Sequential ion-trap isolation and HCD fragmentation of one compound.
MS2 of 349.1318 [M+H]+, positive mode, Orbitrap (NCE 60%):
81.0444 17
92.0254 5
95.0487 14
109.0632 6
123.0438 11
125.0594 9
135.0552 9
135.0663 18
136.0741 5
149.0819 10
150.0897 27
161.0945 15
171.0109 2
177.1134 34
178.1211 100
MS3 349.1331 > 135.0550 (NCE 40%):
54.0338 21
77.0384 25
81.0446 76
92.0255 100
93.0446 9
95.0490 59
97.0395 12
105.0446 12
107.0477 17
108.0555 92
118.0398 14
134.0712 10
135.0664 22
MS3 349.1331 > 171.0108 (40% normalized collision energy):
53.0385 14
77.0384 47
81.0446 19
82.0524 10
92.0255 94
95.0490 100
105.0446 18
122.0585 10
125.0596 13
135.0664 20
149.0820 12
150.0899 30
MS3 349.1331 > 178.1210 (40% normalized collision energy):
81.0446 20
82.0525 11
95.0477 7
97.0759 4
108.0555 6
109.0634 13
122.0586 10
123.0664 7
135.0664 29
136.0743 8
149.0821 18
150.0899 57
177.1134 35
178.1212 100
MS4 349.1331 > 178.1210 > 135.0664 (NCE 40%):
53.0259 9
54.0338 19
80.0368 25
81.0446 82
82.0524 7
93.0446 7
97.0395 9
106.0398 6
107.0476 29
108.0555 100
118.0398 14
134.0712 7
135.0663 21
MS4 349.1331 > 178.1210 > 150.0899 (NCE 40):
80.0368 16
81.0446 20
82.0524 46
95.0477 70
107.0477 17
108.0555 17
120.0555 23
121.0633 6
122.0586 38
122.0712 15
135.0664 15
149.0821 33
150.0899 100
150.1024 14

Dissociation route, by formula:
C16H21N4O3S+ -(C9H14N4)-> C7H7O3S+
C16H21N4O3S+ -(C7H7O3S)-> C9H14N4+ -(C3H7)-> C6H7N4+
C16H21N4O3S+ -(C7H7O3S)-> C9H14N4+ -(C2H4)-> C7H10N4+
{"formula": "C16H20N4O3S", "smiles": "COc1ccc(S(=O)(=O)NCc2ccnc(N3CCCC3)n2)cc1"}
